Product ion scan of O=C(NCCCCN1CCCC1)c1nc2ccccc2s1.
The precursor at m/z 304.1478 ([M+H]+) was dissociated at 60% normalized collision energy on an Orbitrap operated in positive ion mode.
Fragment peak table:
# peak_mz;rel_int;Ion
169.1335;1000;C9H17N2O+
98.0598;919;C5H8NO+
136.0214;762;C7H6NS+
55.0541;568;C4H7+
126.1275;328;C8H16N+
84.0806;117;C5H10N+
161.0167;103;C8H5N2S+
162.0008;98;C8H4NOS+
191.0272;85;C9H7N2OS+
70.0649;73;C4H8N+
72.0806;62;C4H10N+
73.0646;27;
134.0059;24;C7H4NS+
233.0743;22;C12H13N2OS+
